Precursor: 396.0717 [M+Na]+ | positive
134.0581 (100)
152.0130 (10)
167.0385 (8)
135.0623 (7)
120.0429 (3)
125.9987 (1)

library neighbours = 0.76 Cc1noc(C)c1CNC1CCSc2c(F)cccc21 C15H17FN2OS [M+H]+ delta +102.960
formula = C14H14F3N5O2S
groups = lactam; thioether; benzene ring; trifluoromethyl
name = 3-({1-[4-(trifluoromethoxy)phenyl]-1H-1,2,3,4-tetrazol-5-yl}sulfanyl)azepan-2-one
smiles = O=C1NCCCCC1Sc1nnnn1-c1ccc(OC(F)(F)F)cc1
instrument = Bruker timsTOF Pro 2
collision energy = 40 eV
ccs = 192.8
